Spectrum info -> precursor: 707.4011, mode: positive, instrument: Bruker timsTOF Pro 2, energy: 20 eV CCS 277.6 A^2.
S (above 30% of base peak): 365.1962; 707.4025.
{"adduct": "[2M+Na]+", "neutral_mass": "342.2056", "formula": "C19H26N4O2", "rdbe": "9"}
